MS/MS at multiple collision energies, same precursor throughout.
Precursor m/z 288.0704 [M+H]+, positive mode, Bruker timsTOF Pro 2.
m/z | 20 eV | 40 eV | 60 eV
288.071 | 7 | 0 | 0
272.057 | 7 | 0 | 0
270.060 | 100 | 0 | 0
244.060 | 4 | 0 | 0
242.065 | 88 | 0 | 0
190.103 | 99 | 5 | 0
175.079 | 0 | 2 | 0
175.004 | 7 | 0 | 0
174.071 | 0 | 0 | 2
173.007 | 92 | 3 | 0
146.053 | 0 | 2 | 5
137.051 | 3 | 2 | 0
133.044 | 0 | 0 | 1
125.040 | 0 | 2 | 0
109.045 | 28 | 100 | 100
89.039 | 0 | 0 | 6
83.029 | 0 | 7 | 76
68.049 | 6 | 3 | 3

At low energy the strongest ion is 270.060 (C12H13FNO3S+), but at high energy 109.045 (C7H6F+) outgrows it.
{"fragments": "270.060 C12H13FNO3S+, 242.065 C11H13FNO2S+, 173.007 C7H6FO2S+, 109.045 C7H6F+", "formula": "C12H14FNO4S", "smiles": "Cc1cc(F)ccc1S(=O)(=O)N1CCC(C(=O)O)C1"}
